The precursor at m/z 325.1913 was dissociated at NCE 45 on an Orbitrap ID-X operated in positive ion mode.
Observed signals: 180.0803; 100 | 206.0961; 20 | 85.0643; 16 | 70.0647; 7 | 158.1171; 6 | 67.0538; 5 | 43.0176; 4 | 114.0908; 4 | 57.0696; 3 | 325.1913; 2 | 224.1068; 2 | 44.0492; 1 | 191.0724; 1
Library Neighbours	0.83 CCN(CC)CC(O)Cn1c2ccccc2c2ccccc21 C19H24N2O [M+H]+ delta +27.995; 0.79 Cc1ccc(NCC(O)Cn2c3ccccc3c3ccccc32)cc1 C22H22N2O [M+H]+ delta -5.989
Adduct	[M+H]+
Neutral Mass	324.1838
Candidate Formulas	C20H24N2O2 (+0.8 ppm), C10H22F2N8O2 (+2.0 ppm), C14H30Cl2N4 (-2.2 ppm), C15H24F4N2O (+4.8 ppm), C10H25FN8OS (-4.9 ppm); 15 CHNOPSFCl formulas within 5 ppm
Formula	C20H24N2O2
Fragments	206.0961 C15H12N+, 180.0803 C13H10N+, 158.1171 C8H16NO2+, 114.0908 C6H12NO+, 85.0643 C5H9O+, 70.0647 C4H8N+, 67.0538 C5H7+, 43.0176 C2H3O+
Groups	alcohol, secondary amine, benzene ring, indole
Smiles	OC(CNCC1CCCO1)Cn1c2ccccc2c2ccccc21
